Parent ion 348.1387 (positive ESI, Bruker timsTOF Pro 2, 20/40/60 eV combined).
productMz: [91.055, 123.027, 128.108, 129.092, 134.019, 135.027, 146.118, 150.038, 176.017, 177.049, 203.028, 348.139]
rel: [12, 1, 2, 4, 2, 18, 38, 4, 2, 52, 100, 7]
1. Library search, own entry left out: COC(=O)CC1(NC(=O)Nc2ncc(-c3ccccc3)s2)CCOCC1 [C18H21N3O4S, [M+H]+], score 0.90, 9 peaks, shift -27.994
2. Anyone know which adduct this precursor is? [M+H]+
3. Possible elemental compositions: C10H27ClN5O2PS (+0.8 ppm), C17H21N3O3S (+3.1 ppm), C16H24Cl2FN3 (-4.9 ppm); 72 CHNOPSFCl formulas within 10 ppm
4. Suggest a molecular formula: C17H21N3O3S
5. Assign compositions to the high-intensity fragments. 203.028 C10H7N2OS+; 177.049 C9H9N2S+; 146.118 C7H16NO2+; 129.092 C7H13O2+; 91.055 C7H7+
6. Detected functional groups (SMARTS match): alcohol; urea; benzene ring; thiazole
7. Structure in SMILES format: OCC1(CNC(=O)Nc2nc(-c3ccccc3)cs2)CCOCC1
